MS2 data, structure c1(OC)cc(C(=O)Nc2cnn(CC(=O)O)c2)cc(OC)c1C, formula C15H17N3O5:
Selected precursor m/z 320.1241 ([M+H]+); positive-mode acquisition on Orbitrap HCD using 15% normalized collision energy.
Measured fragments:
big peaks (>30%): [320.124]
mid-size peaks (5-30%): [179.070	153.091	168.040	274.119]
small peaks (<5%): [235.119]
